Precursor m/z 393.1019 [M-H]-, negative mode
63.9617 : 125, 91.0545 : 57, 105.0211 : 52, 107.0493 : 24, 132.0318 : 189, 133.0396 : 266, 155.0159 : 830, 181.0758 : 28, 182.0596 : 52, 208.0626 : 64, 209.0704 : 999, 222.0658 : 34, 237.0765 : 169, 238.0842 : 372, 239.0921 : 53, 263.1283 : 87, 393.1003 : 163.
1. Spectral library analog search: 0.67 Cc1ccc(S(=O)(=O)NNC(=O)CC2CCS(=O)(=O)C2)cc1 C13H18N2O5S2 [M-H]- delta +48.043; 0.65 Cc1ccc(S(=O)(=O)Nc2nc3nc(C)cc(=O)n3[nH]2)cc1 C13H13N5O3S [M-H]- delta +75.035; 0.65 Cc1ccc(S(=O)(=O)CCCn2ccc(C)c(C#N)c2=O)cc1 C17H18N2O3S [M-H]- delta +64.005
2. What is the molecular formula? C20H18N4O3S
3. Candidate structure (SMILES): Cc1ccc(S(=O)(=O)c2c(Nc3ccccc3)[nH]n3c(=O)cc(C)nc23)cc1
4. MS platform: Orbitrap ID-X
5. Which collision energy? 45% (normalized)
